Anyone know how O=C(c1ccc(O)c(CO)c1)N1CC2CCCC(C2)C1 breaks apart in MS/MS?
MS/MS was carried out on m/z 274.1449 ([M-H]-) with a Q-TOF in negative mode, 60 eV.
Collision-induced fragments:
m/z = 91.0188, 92.0272, 105.0353, 118.0297, 120.0213, 121.0287, 122.0370, 148.0400, 159.0329, 160.0415, 162.0553, 174.0548, 244.1355, 255.1258, 272.1300
Int. = 0.021, 1.000, 0.022, 0.043, 0.256, 0.080, 0.056, 0.023, 0.027, 0.087, 0.066, 0.075, 0.760, 0.037, 0.040
Collision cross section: 171.4
